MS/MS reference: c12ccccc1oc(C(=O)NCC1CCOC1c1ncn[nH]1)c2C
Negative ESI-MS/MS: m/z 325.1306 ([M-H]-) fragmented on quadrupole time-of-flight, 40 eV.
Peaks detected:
strong [>30%] | 103.056	108.057	131.050
medium [5-30%] | 138.068
weak [<5%] | 96.021	120.058	174.058	193.073	325.136
